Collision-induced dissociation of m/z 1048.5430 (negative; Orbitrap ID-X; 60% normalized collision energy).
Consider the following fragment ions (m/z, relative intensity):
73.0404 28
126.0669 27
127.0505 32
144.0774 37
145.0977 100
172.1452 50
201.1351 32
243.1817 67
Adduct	[M-H]-
Formula	C46H75N13O15
Smiles	CC(=O)NCC(=O)NC(C)C(=O)NC(CCC(N)=O)C(=O)NC(Cc1ccccc1)C(=O)NC(CO)C(=O)NC(CCCCN)C(=O)NC(C(=O)NC(C)C(=O)NC(C)C(=O)NC(CCCCN)C(=O)O)C(C)O
